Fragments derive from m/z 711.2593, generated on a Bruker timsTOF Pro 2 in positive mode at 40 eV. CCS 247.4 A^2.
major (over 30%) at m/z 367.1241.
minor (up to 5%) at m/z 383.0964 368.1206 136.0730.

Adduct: [2M+Na]+. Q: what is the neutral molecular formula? C16H19F3N2O3. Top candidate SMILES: CC(NC(=O)NC1C=CC(CO)C1)c1ccc(OC(F)(F)F)cc1.
